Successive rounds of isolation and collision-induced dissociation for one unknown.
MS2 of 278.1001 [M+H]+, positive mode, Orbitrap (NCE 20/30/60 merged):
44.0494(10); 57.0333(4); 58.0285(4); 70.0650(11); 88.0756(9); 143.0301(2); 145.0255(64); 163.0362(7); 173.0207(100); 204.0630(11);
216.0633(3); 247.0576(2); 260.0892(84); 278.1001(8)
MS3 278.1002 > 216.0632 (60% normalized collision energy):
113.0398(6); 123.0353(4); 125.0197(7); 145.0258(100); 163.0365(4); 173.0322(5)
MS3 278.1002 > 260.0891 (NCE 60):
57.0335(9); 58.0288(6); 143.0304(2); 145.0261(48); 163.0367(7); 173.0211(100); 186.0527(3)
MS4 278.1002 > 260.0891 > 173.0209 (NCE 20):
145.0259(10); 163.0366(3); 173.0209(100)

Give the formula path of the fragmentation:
C12H15F3NO3+ -(C2H6O2)-> C10H9F3NO+
C12H15F3NO3+ -(H2O)-> C12H13F3NO2+ -(C4H9NO)-> C8H4F3O+
Which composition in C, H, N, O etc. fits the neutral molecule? C12H14F3NO3
What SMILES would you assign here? CN(CC(O)CO)C(=O)c1ccc(C(F)F)c(F)c1
